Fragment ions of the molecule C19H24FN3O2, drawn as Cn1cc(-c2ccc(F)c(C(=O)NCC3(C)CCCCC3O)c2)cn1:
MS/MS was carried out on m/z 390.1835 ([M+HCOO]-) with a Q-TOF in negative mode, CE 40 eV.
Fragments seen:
# intense (>30%)
175.068; 111.082; 155.061
# moderate (5-30%)
344.181; 168.104; 155.069; 344.192
# faint (<5%)
128.051; 148.058; 109.066; 324.175
Collision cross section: 194.1
